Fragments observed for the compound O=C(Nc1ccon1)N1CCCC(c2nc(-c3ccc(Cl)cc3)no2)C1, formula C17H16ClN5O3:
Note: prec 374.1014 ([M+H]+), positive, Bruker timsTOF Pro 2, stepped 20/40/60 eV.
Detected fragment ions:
1) 290.070=0.34 C14H13ClN3O2+
2) 264.091=1.00 C13H15ClN3O+
3) 262.075=0.33 C13H13ClN3O+
4) 179.002=0.56 C8H4ClN2O+
5) 165.022=0.17 C8H6ClN2+
6) 151.007=0.14 C7H4ClN2+
7) 111.020=0.44 C4H3N2O2+
8) 84.082=0.26 C5H10N+
Collision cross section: 180.4
